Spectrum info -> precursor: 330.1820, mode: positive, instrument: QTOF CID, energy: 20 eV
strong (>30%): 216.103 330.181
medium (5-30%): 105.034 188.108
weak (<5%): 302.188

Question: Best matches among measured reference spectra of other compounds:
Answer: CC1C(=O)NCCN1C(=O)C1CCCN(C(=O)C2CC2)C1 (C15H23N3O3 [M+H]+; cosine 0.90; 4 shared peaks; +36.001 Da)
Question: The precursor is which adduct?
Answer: [M+H]+
Question: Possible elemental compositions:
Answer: C18H23N3O3 (+2.4 ppm), C15H30ClF2NS (-2.5 ppm), C14H27F3NO2P (+4.8 ppm); 36 CHNOPSFCl formulas within 10 ppm
Question: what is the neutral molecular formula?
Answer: C18H23N3O3
Question: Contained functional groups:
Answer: amide; lactam; benzene ring; piperidine; piperazine
Question: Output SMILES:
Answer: CC1C(=O)NCCN1C(=O)C1CCCN(C(=O)c2ccccc2)C1
